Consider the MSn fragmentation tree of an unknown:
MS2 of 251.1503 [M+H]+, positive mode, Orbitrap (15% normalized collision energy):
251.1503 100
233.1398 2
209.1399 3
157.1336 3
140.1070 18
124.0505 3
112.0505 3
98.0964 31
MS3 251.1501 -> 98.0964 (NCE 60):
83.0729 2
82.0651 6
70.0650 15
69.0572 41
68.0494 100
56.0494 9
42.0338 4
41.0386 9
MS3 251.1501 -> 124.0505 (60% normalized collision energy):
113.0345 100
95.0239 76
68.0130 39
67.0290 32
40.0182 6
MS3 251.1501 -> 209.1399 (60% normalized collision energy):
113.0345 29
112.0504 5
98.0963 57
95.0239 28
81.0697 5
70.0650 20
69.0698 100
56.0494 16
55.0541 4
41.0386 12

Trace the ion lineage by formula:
C12H19N4O2+ -(C6H7N3O2)-> C6H12N+
C12H19N4O2+ -(C7H13NO)-> C5H6N3O+
C12H19N4O2+ -(C2H2O)-> C10H17N4O+
{"formula": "C12H18N4O2", "smiles": "C(C)(=O)N1CCC(NC(=O)c2cnc[nH]2)C(C)C1"}
